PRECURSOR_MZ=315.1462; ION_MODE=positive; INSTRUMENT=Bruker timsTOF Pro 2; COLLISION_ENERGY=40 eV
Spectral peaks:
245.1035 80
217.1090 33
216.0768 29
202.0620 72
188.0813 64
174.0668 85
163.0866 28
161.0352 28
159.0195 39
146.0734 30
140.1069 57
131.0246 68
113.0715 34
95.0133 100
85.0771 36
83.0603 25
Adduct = [M+H]+
Neutral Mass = 314.1379
Precursor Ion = C16H19N4O3+
Fragments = 245.1035 C12H13N4O2+, 202.0620 C10H8N3O2+, 188.0813 C10H10N3O+, 174.0668 C9H8N3O+, 131.0246 C7H3N2O+
Formula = C16H18N4O3
Smiles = CC(C)C(=O)N1CCN(c2oc(-c3ccco3)nc2C#N)CC1
